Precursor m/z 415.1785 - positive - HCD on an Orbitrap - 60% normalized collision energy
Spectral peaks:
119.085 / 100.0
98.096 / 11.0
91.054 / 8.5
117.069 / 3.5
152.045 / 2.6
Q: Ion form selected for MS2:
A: [M+H]+
Q: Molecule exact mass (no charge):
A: 414.1726
Q: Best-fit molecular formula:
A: C21H26N4O3S
Q: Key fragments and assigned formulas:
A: 119.085 C9H11+, 117.069 C9H9+, 98.096 C6H12N+, 91.054 C7H7+
Q: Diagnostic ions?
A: 91.054 = benzyl/tropylium
Q: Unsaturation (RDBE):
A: 11
Q: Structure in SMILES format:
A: Cc1ccc(C)c(Cn2nc3c(S(=O)(=O)N4CCCCCC4)cccn3c2=O)c1
